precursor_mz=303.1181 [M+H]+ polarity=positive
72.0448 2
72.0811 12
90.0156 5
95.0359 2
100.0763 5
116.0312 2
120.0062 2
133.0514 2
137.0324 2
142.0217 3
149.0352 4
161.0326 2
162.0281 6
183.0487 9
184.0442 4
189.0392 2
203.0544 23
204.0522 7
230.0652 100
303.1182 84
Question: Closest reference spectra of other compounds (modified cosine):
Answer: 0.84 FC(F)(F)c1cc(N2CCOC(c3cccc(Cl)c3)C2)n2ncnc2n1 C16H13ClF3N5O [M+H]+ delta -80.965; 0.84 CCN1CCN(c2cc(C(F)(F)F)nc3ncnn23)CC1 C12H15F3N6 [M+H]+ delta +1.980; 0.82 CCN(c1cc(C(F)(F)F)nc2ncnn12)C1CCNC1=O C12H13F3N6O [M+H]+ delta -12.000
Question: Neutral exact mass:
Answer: 302.1103
Question: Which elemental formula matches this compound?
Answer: C11H13F3N6O
Question: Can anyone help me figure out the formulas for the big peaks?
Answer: 230.0652 C8H7F3N5+; 100.0763 C5H10NO+; 72.0811 C4H10N+
Question: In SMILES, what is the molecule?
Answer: CC(Nc1cc(C(F)(F)F)nc2ncnn12)C(=O)N(C)C
Question: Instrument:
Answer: Bruker timsTOF Pro 2
Question: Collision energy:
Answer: 20/40/60 eV combined
Question: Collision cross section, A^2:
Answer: 167.2
